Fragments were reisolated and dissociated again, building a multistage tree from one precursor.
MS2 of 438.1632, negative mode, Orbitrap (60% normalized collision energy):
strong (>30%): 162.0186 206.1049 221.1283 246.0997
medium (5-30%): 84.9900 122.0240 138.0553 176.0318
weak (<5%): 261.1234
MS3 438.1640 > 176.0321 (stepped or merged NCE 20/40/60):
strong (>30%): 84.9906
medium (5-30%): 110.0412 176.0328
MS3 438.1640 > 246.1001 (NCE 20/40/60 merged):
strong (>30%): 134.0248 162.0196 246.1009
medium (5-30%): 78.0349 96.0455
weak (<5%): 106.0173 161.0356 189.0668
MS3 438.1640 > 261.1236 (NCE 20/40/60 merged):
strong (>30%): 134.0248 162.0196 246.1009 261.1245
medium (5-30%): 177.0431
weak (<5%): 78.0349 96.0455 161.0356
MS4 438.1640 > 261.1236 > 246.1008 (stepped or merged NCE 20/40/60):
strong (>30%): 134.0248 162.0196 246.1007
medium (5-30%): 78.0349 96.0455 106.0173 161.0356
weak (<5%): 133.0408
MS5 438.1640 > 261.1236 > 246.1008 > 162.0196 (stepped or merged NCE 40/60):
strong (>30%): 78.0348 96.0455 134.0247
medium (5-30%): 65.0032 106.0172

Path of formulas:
C21H23F3N3O4- -(C8H9F3NO)-> C13H14N2O3-
C21H23F3N3O4- -(C7H6F3NO)-> C14H17N2O3- -(CH3)-> C13H14N2O3- -(C5H10N)-> C8H4NO3-
{"adduct": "[M-H]-", "formula": "C21H24F3N3O4", "smiles": "COc1cn(CC(=O)Nc2ccc(OC(F)(F)F)cc2)c(CN2CCCCC2)cc1=O"}
